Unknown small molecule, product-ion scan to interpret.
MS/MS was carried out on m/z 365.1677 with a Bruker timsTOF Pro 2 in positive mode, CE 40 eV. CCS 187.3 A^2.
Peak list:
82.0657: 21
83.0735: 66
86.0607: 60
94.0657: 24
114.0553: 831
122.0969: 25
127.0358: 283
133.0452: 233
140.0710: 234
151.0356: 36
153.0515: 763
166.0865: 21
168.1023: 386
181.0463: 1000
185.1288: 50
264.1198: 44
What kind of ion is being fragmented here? [M+H]+. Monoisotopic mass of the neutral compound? 364.1598. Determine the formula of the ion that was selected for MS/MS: C19H23F2N2O3+. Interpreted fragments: 181.0463 C10H7F2O+; 168.1023 C9H14NO2+; 153.0515 C9H7F2+; 140.0710 C7H10NO2+; 133.0452 C9H6F+; 127.0358 C7H5F2+; 114.0553 C5H8NO2+; 83.0735 C5H9N+. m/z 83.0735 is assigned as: C5H9N+. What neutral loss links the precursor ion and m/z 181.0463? C9H16N2O2. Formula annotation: C19H22F2N2O3. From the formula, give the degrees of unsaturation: 9. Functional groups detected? lactone, amide, tertiary amine, benzene ring, piperidine, aryl fluoride. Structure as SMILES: O=C(NC1CCN(C2CCOC2=O)CC1)C1CC1c1c(F)cccc1F.
